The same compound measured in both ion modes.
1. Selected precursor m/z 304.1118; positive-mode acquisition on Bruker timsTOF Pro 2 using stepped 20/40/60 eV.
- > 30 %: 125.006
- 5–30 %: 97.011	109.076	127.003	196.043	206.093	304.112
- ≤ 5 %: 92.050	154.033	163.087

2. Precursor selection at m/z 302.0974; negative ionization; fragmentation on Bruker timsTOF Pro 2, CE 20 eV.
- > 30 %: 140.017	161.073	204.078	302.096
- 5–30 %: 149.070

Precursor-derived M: 303.1045 from 304.1118 as [M+H]+, 303.1047 from 302.0974 as [M-H]-.
Question: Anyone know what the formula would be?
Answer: C15H17N3O2S
Question: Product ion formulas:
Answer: from the [M-H]- precursor, 204.078 C10H10N3O2-, 161.073 C9H9N2O-, 140.017 C6H6NOS-
Question: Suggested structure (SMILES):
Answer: Cc1ccsc1C(=O)NCCC(=O)NCc1cccnc1
